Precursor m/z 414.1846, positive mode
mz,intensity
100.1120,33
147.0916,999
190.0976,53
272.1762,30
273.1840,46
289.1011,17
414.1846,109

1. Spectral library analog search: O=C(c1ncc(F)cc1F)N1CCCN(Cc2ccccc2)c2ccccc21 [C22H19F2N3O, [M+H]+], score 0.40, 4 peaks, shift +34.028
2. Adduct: [M+H]+
3. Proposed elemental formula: C22H27N3O3S
4. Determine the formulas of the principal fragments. 190.0976 C10H12N3O+; 147.0916 C9H11N2+; 100.1120 C6H14N+
5. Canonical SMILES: O=C(Nc1ccc2c(c1)CCCN2S(=O)(=O)c1ccccc1)NC1CCCCC1
6. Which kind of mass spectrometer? Orbitrap ID-X
7. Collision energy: NCE 30%
